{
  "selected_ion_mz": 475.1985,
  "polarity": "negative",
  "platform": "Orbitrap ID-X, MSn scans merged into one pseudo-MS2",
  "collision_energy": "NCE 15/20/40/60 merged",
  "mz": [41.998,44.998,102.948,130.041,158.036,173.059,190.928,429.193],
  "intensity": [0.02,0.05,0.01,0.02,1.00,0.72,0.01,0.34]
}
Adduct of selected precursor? [M+HCOO]-
What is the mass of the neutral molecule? 430.2005
Elemental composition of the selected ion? C26H27N4O5-
Key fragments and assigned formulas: 429.193 C25H25N4O3-; 173.059 C9H7N3O-; 158.036 C8H4N3O-
Formula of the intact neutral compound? C25H26N4O3
Double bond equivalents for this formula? 15
Structure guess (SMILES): CC(=O)Nc1ccc(-c2noc(C3CCN(C(=O)C4(c5ccccc5)CC4)CC3)n2)cc1
Library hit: N-(4-{5-[1-(1-PHENYLCYCLOPROPANECARBONYL)PIPERIDIN-4-YL]-1,2,4-OXADIAZOL-3-YL}PHENYL)ACETAMIDE
